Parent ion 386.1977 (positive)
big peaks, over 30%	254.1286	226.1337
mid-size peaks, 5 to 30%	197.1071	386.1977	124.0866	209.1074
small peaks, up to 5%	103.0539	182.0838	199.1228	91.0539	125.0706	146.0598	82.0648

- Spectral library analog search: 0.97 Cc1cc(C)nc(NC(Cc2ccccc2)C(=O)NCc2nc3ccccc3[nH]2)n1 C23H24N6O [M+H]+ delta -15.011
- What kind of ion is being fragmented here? [M+H]+
- Candidate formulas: C15H25ClFN9 (-0.3 ppm), C23H23N5O (+0.4 ppm), C15H27F4N5S (-4.9 ppm); 32 CHNOPSFCl formulas within 5 ppm
- Suggest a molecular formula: C23H23N5O
- What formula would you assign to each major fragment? 254.1286 C15H16N3O+, 226.1337 C14H16N3+, 209.1074 C14H13N2+, 197.1071 C13H13N2+, 124.0866 C6H10N3+
- What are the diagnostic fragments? 91.0539 = benzyl/tropylium
- Structure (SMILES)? Cc1cc(C)nc(NC(Cc2ccccc2)C(=O)Nc2cccc3[nH]ccc23)n1
- MS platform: Orbitrap ID-X
- Collision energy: merged NCE 15/20/60
